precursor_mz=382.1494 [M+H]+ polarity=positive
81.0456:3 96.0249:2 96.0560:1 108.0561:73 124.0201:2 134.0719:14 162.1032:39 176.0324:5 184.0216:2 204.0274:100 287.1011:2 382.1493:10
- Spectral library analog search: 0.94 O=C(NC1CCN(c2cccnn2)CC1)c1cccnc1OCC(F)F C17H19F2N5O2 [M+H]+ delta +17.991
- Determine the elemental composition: C17H18F3N5O2
- Assign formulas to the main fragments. 204.0274 C8H5F3NO2+, 176.0324 C7H5F3NO+, 108.0561 C5H6N3+
- Propose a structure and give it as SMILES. O=C(NC1CCN(c2cccnn2)CC1)c1cccnc1OCC(F)(F)F
- Instrument: Bruker timsTOF Pro 2
- CE: 40 eV
- CCS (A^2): 184.5
